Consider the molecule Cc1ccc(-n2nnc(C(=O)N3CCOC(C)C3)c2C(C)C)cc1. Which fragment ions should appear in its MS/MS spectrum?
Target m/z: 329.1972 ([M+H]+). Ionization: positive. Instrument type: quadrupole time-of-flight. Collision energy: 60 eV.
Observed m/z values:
TALL (30-100%) at m/z 91.0542,118.0653,156.0813,157.0878.
MEDIUM (5-30%) at m/z 115.0542,117.0573,129.0669,130.0654,144.0812,160.1126,184.0762,186.0913.
Ion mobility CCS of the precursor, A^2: 181.8
